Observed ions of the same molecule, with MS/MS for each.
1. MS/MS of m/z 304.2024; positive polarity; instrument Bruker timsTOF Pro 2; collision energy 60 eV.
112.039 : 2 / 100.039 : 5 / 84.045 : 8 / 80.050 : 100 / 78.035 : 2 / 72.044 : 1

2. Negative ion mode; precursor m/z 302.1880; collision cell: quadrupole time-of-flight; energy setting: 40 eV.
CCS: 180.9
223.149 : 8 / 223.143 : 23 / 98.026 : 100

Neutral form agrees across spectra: 303.1951 from 304.2024 as [M+H]+, 303.1953 from 302.1880 as [M-H]-.
FORMULA: C17H25N3O2
FRAGMENTS: from the [M-H]- precursor, 98.026 C4H4NO2-
NAME: 1-cycloheptyl-5-oxo-N-[(1H-pyrrol-2-yl)methyl]pyrrolidine-3-carboxamide
SMILES: O=C(NCc1ccc[nH]1)C1CC(=O)N(C2CCCCCC2)C1
